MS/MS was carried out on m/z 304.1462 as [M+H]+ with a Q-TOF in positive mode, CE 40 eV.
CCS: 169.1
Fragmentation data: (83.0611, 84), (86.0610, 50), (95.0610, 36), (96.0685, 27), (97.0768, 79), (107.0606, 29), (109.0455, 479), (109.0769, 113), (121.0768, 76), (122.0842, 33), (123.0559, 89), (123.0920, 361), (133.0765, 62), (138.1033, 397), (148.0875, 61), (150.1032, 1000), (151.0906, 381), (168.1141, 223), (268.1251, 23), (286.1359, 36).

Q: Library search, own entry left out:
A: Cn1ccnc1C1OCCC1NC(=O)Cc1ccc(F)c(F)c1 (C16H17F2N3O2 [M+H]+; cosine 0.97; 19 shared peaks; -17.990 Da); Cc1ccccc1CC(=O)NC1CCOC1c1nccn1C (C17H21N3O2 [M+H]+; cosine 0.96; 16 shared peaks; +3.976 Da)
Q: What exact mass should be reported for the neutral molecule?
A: 303.1383
Q: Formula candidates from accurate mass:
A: C17H22NO2P (+0.4 ppm), C16H18FN3O2 (+2.0 ppm), C9H15F2N9O (+7.1 ppm), C9H23FN3O5P (+9.9 ppm); 28 CHNOPSFCl formulas within 10 ppm
Q: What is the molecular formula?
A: C16H18FN3O2
Q: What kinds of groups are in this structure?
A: amide; benzene ring; imidazole; aryl fluoride
Q: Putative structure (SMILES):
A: N(C(=O)Cc1ccc(F)cc1)C1CCOC1c1nccn1C
